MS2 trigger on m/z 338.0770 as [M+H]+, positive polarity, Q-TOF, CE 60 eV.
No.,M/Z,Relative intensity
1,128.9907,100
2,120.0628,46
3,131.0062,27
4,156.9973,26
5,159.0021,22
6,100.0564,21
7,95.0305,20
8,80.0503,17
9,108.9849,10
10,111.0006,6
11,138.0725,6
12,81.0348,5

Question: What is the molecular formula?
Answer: C14H15ClF3NO3
Question: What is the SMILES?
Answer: O=C(CCOc1ccc(Cl)c(F)c1)N1CC(F)(F)CC1CO
